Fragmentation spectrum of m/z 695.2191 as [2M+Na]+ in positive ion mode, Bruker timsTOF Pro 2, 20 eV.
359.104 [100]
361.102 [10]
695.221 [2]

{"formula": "C16H20N2O4S"}
